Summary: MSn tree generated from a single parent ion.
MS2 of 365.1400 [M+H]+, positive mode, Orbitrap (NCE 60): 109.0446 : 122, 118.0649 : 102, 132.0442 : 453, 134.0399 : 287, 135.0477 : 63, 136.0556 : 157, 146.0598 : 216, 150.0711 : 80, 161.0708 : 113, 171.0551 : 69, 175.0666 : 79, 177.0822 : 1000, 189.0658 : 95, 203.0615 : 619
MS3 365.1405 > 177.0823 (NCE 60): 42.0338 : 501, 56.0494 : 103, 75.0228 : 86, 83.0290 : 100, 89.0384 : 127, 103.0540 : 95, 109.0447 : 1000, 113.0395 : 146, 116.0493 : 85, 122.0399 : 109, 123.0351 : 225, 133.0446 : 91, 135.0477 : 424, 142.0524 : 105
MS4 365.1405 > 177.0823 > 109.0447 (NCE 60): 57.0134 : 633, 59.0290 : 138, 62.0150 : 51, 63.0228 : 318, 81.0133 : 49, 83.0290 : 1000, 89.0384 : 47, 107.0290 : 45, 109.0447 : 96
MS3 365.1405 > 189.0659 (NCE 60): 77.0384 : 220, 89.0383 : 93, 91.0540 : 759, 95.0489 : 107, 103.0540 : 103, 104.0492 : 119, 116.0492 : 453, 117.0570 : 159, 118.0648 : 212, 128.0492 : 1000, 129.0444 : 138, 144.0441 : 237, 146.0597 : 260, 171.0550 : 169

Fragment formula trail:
C20H18FN4O2+ -(C10H8N2O2)-> C10H10FN2+
C20H18FN4O2+ -(C10H9FN2)-> C10H9N2O2+
Determine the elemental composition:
C20H17FN4O2
Best-matching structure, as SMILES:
Cn1nc(-c2ccc(F)cc2)cc1C(=O)Nc1ccc2c(c1)C(=O)NCC2
